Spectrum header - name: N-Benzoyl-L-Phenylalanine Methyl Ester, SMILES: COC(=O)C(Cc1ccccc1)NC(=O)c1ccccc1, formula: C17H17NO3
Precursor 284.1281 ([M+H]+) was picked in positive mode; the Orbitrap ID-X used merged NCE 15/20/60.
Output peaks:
53.0385 5
77.0384 9 C6H5+
95.0489 34
105.0334 100 C7H5O+
224.1075 91 C15H14NO+
252.1024 15 C16H14NO2+
284.1288 13 C17H18NO3+
